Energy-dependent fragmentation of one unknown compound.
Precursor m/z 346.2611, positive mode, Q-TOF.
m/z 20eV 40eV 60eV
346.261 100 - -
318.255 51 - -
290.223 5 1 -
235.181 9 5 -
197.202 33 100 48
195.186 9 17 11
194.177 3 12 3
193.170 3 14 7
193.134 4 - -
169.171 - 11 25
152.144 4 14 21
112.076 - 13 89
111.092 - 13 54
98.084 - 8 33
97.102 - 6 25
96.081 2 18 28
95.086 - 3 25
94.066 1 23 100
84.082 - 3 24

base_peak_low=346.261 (C19H32N5O+); base_peak_high=94.066 (C6H8N+)
Precursor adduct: [M+H]+
Main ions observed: 197.202 C12H25N2+, 195.186 C12H23N2+, 194.177 C12H22N2+, 193.170 C12H21N2+, 169.171 C10H21N2+, 152.144 C10H18N+, 112.076 C6H10NO+, 111.092 C6H11N2+
Formula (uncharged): C19H31N5O
Q: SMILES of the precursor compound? O=C(Cn1cc(C2CC2)nn1)N1CCCN(CC2CCCCC2)CC1
Molecule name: 1-[4-(cyclohexylmethyl)-1,4-diazepan-1-yl]-2-(4-cyclopropyl-1H-1,2,3-triazol-1-yl)ethan-1-one
